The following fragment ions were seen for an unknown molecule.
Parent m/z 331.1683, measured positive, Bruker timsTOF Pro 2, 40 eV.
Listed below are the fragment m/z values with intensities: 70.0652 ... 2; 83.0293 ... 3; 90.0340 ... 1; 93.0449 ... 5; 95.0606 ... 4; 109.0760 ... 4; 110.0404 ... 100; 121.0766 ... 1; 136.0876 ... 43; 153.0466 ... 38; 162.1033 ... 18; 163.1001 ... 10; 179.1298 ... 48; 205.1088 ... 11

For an [M+H]+ ion, the uncharged species has mass 331.1683 - 1.0073 = 330.1610 Da.
Even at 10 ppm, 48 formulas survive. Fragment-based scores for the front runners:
C15H26N2O4S -0.9 ppm, 100%
C13H20F2N6O2 -1.7 ppm, 100%
C16H19FN6O +1.8 ppm, 100%
Tied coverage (C16H19FN6O / C15H26N2O4S). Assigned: C16H19FN6O | +1.8 ppm | RDBE 10
Fragment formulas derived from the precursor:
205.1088 C10H13N4O+, loss of C6H7FN2
153.0466 C7H6FN2O+, loss of C9H14N4
110.0404 C6H5FN+, loss of C10H15N5O
109.0760 C6H9N2+, loss of C10H11FN4O
95.0606 C5H7N2+, loss of C11H13FN4O
93.0449 C5H5N2+, loss of C11H15FN4O
Matched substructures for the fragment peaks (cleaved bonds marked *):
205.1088 *C(=O)N1CCN(c2ccnc(C)n2)CC1
153.0466 *C(=O)NCc1ncccc1F
110.0404 *Cc1ncccc1F
109.0760 *NCc1ncccc1*
The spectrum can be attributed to N-[(3-fluoropyridin-2-yl)methyl]-4-(2-methylpyrimidin-4-yl)piperazine-1-carboxamide, C16H19FN6O, c1(CNC(=O)N2CCN(c3ccnc(C)n3)CC2)ncccc1F.
